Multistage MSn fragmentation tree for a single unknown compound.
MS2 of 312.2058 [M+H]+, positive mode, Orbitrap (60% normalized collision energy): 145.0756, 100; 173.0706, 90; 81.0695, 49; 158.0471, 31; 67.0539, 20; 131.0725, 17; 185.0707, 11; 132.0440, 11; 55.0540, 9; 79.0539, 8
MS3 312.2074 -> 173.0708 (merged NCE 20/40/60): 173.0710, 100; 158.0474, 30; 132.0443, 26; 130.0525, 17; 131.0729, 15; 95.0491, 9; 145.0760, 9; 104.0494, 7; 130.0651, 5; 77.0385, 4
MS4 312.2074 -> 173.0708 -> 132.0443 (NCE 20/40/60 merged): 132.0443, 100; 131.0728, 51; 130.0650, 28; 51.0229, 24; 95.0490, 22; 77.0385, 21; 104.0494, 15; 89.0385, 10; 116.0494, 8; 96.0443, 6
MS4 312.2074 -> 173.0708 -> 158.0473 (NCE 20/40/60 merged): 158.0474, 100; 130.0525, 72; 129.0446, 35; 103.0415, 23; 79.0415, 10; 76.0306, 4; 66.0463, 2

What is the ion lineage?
C19H26N3O+ -(C9H17N)-> C10H9N2O+ -(C2H3N)-> C8H6NO+
C19H26N3O+ -(C9H17N)-> C10H9N2O+ -(CH3)-> C9H6N2O+
MolecularFormula: C19H25N3O. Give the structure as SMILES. Cn1ccc2ccc(NC(=O)N3CC4CCCCCCC43)cc21.
